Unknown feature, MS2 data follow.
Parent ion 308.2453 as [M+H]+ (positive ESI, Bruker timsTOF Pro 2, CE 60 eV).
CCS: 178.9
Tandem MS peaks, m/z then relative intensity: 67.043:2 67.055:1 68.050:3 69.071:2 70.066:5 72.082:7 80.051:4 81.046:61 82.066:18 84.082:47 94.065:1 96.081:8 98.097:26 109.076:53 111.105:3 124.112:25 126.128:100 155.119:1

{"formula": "C16H29N5O", "smiles": "CCCN1CCC(N(C)C(=O)NCc2ccn(CC)n2)CC1", "name": "3-[(1-ethyl-1H-pyrazol-3-yl)methyl]-1-methyl-1-(1-propylpiperidin-4-yl)urea"}
